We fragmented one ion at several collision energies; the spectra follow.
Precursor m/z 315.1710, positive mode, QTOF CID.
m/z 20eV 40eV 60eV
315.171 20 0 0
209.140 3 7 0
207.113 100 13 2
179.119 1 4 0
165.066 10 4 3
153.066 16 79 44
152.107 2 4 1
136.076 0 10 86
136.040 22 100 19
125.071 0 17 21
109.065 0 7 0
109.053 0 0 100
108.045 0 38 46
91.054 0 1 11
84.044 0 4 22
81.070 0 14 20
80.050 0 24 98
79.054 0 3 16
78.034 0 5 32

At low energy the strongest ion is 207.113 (C11H15N2O2+), but at high energy 109.053 (C6H7NO+) outgrows it.
{"adduct": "[M+H]+", "fragments": "207.113 C11H15N2O2+, 153.066 C7H9N2O2+, 136.040 C7H6NO2+, 125.071 C6H9N2O+, 109.053 C6H7NO+, 108.045 C6H6NO+, 91.054 C7H7+, 84.044 C4H6NO+", "formula": "C18H22N2O3", "smiles": "CCC(CNC(=O)c1ccn(C)c(=O)c1)Oc1cccc(C)c1"}
